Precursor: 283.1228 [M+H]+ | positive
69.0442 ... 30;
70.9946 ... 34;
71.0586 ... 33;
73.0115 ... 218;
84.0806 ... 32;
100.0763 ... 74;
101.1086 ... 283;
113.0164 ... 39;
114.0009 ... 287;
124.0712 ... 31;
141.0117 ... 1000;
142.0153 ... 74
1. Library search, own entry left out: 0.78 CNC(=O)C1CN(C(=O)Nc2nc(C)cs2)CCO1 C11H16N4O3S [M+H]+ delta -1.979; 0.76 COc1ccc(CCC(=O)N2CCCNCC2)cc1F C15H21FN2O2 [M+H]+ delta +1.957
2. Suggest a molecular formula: C12H18N4O2S
3. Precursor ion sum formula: C12H19N4O2S+
4. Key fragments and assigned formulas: 141.0117 C5H5N2OS+, 113.0164 C4H5N2S+, 101.1086 C5H13N2+, 100.0763 C5H10NO+, 84.0806 C5H10N+, 71.0586 C3H7N2+
5. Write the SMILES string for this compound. CC(=O)N1CCCN(C(=O)Nc2nc(C)cs2)CC1
6. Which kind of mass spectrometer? Bruker timsTOF Pro 2
7. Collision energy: 60 eV
8. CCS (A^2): 158.7
